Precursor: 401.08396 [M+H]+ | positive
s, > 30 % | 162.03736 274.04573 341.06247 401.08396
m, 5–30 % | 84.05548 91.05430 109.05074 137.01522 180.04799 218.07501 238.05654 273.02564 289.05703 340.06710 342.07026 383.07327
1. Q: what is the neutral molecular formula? C19H17ClN4O2S
2. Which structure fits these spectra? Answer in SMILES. c1cc(C2=NC(CC(=O)O)c3nnc(C)n3-c3sc(C)c(C)c32)ccc1Cl
3. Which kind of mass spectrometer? Orbitrap ID-X, MSn scans merged into one pseudo-MS2
4. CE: NCE 20/30/40/60 merged
